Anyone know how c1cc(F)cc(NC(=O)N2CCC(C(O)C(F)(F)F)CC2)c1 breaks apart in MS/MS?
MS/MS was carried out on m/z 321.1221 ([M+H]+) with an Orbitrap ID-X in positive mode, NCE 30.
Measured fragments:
129.051 (23), 149.057 (41), 150.052 (49), 168.063 (22), 172.057 (68), 184.094 (999), 210.074 (221), 321.122 (84)
